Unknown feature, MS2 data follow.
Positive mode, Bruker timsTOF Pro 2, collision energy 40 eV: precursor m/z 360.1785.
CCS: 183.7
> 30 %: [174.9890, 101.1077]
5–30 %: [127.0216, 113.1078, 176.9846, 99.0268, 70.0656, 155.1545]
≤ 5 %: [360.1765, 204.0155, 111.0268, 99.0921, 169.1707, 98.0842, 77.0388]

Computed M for [M+H]+: 360.1785 - 1.0073 = 359.1712
Got 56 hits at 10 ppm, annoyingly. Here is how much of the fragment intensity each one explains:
C12H26FN3O8 +2.3 ppm, 83%
C14H23F2N7S +2.4 ppm, 90%
C16H29N3O2S2 +3.1 ppm, 95%
C13H25ClF3N5O +3.5 ppm, 83%
Fragments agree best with C16H29N3O2S2, which has 4 rings plus double bonds and a +3.1 ppm error.
Subformula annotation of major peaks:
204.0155 C7H10NO2S2+, loss of C9H20N2
174.9890 C6H7O2S2+, loss of C10H23N3
155.1545 C9H19N2+, loss of C7H11NO2S2
113.1078 C6H13N2+, loss of C10H17NO2S2
101.1077 C5H13N2+, loss of C11H17NO2S2
99.0268 C5H7S+, loss of C11H23N3O2S
70.0656 C4H8N+, loss of C12H22N2O2S2
Match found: C16H29N3O2S2 / c1cc(CC)sc1S(=O)(=O)NCC(C(C)C)N1CCN(C)CC1
